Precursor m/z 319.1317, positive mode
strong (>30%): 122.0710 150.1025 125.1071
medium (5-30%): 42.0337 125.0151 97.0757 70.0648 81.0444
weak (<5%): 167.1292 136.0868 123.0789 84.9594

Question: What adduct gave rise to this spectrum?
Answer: [M+H]+
Question: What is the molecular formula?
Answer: C16H19ClN4O
Question: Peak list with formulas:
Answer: 167.1292 C8H15N4+; 150.1025 C8H12N3+; 136.0868 C7H10N3+; 125.1071 C7H13N2+; 125.0151 C7H6Cl+; 122.0710 C6H8N3+; 97.0757 C5H9N2+; 42.0337 C2H4N+
Question: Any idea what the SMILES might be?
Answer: CCn1nc(C)c(C=NNC(=O)Cc2ccc(Cl)cc2)c1C
Question: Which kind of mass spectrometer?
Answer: Orbitrap ID-X
Question: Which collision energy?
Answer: 60% (normalized)
